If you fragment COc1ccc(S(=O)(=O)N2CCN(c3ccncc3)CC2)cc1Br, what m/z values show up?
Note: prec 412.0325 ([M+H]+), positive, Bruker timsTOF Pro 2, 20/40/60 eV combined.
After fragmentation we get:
# M/Z  Int.
412.0329  100
108.0686  90
107.0607  58
121.0765  37
162.1029  23
163.1105  18
79.0418  16
135.0922  15
93.0577  8
134.0717  5
120.0684  5
95.0610  3
119.0610  2
